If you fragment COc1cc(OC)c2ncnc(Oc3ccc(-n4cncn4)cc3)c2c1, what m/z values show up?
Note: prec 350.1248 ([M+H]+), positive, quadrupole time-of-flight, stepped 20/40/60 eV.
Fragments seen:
90.0346[5]
94.0282[2]
122.0239[7]
133.0171[6]
137.0474[7]
148.0401[4]
171.0664[9]
176.0338[14] C9H6NO3+
237.0799[2]
264.0885[8]
292.0833[13] C15H10N5O2+
307.1060[6]
335.1010[22] C17H13N5O3+
350.1256[100] C18H16N5O3+
Ion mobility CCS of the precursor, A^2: 189.0
